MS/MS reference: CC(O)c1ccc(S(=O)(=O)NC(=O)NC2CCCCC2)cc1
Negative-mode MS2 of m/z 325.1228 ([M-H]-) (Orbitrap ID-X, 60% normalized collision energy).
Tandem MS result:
strong (>30%): 118.0660 200.0385 [C8H10NO3S-]
medium (5-30%): 79.9808 [H2NO2S-]
weak (<5%): 78.9730 [HNO2S-]
